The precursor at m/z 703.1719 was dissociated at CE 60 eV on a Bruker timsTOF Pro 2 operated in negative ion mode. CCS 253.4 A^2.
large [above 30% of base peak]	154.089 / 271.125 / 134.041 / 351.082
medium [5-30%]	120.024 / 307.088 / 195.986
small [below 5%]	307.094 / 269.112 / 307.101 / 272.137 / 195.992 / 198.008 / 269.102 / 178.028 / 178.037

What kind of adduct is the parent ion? [2M-H]-. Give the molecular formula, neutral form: C16H17FN2O4S. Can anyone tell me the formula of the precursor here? C32H33F2N4O8S2-. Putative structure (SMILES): N#Cc1cc(F)ccc1CS(=O)(=O)N1CC2CCCC2C1C(=O)O.
